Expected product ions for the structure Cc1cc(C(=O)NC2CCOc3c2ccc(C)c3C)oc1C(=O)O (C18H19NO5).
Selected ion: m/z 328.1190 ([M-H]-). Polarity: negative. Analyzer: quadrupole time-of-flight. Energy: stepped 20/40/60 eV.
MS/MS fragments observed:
**Intense (over 30%)** 284.1292	124.0402	123.0329
**Moderate (5 to 30%)** 200.0717	228.1031	78.0358	79.0430	256.0986	256.1340	212.1078	146.0611	121.0653
**Faint (up to 5%)** 80.0511	109.0298
